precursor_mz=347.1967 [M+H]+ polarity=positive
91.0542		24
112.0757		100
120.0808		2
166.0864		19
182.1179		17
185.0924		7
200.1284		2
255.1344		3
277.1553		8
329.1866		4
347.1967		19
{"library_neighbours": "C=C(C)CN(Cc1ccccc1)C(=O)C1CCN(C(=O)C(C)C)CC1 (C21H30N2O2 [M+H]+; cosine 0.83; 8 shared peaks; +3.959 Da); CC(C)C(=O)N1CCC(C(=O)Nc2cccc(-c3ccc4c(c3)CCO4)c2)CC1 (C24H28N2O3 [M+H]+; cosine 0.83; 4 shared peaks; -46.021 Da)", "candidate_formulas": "C19H26N2O4 (+0.5 ppm), C14H29F3N2O2S (-2.2 ppm), C12H23F5N6 (-2.9 ppm), C18H31ClO4 (-4.8 ppm); 22 CHNOPSFCl formulas within 5 ppm", "formula": "C19H26N2O4", "fragments": "329.1866 C19H25N2O3+, 277.1553 C15H21N2O3+, 185.0924 C8H13N2O3+, 182.1179 C10H16NO2+, 166.0864 C9H12NO2+, 112.0757 C6H10NO+, 91.0542 C7H7+", "smiles": "CC(C)C(=O)N1CCC(C(=O)N(CC(=O)O)Cc2ccccc2)CC1", "instrument": "Orbitrap ID-X", "collision_energy": "20% (normalized)"}
